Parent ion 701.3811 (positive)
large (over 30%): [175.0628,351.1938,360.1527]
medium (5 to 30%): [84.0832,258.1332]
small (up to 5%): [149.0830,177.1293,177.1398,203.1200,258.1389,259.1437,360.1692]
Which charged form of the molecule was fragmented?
[2M+H]+
Mass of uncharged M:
350.1855
Determine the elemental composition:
C19H22N6O
Annotate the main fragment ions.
351.1938 C19H23N6O+, 258.1332 C13H16N5O+, 177.1398 C11H17N2+, 175.0628 C8H7N4O+
Structure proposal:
Cn1cc(-c2n[nH]cc2C(=O)N2CCCC(Nc3ccccc3)C2)cn1
Which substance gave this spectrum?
1-{1'-methyl-1H,1'H-[3,4'-bipyrazole]-4-carbonyl}-N-phenylpiperidin-3-amine
Instrument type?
Bruker timsTOF Pro 2
Collision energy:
stepped 20/40/60 eV
CCS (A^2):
253.8
